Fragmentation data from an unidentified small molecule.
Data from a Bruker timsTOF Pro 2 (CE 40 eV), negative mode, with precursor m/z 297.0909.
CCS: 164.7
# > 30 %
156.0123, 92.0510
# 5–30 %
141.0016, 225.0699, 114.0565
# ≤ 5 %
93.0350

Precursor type [M-H]-; M(neutral) = 297.0909 + 1.0073 = 298.0982 Da.
We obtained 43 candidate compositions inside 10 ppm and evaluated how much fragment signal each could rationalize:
C8H19ClN6O2S +1.0 ppm, 100%
C10H16F2N2O6 +1.8 ppm, 100%
C13H18N2O4S -1.9 ppm, 100%
C11H12F2N6O2 -2.7 ppm, 100%
C9H14N8O2S +7.2 ppm, 100%
While C13H18N2O4S and C10H16F2N2O6 explain an equal share of the peaks, the assignment goes to C13H18N2O4S (-1.9 ppm, RDBE 6).
Fragment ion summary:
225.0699 C10H13N2O2S-, loss of C3H4O2
156.0123 C6H6NO2S-, loss of C7H11NO2
141.0016 C6H5O2S-, loss of C7H12N2O2
114.0565 C5H8NO2-, loss of C8H9NO2S
92.0510 C6H6N-, loss of C7H11NO4S
Fragment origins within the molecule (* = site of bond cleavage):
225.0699 *CCN(*)CCNS(=O)(=O)c1ccccc1
156.0123 *NS(=O)(=O)c1ccccc1
141.0016 *S(=O)(=O)c1ccccc1
114.0565 *N1CCCC1C(=O)O
So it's C1(C(=O)O)CCCN1CCNS(=O)(=O)c1ccccc1, which fits C13H18N2O4S.
